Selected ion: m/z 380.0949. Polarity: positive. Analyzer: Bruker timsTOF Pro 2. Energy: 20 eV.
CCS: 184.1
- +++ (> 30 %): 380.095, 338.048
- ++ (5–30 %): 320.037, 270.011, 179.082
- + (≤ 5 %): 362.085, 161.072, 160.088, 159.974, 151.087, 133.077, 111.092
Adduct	[M+H]+
Neutral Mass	379.0870
Precursor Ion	C16H19ClN5O2S+
Fragments	338.048 C13H13ClN5O2S+, 320.037 C13H11ClN5OS+, 270.011 C10H9ClN3O2S+, 133.077 C8H9N2+
Neutral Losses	C3H6 (propene) to 338.048
Formula	C16H18ClN5O2S
Rdbe	10
Groups	pyrazole; thiazole; aryl chloride
Smiles	CC(C)n1nccc1C1OCCCC1c1nc(-c2ncsc2Cl)no1
